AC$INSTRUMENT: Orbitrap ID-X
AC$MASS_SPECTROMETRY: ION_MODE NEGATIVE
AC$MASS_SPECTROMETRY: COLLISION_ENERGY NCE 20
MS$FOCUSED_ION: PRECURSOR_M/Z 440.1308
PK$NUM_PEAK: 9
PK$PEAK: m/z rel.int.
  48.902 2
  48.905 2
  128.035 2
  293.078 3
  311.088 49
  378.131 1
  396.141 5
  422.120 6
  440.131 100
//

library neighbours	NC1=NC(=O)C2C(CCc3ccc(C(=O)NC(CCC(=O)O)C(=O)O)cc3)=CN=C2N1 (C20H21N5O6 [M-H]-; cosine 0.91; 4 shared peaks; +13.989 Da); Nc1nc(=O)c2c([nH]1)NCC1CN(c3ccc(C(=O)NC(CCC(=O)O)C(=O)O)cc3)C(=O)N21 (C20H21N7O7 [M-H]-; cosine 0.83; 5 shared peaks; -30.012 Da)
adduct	[M-H]-
candidate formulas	C13H24ClN7O8 (+1.3 ppm), C19H19N7O6 (-3.6 ppm), C16H28NO11P (-4.4 ppm), C14H25ClFN7O4S (+4.4 ppm), C19H31Cl2FNO3P (-5.0 ppm); 114 CHNOPSFCl formulas within 5 ppm
formula	C19H19N7O6
class	Amino acids, peptides, and analogues
name	2-((4-((2-Amino-4-Oxo-1H-Pteridin-6-Yl)Methylamino)Benzoyl)Amino)Pentanedioic Acid
smiles	Nc1nc(=O)c2nc(CNc3ccc(C(=O)NC(CCC(=O)O)C(=O)O)cc3)cnc2[nH]1
